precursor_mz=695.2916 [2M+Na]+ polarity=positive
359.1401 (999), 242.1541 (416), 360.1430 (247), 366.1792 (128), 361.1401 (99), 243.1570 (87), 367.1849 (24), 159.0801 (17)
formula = C17H24N2O3S
fragments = 359.1401 C17H24N2NaO3S+, 242.1541 C16H20NO+
name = N-methyl-1-{1-[2-(2-methylphenyl)cyclopropanecarbonyl]pyrrolidin-2-yl}methanesulfonamide
smiles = CNS(=O)(=O)CC1CCCN1C(=O)C1CC1c1ccccc1C
instrument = Bruker timsTOF Pro 2
collision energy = 60 eV
ccs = 261.4
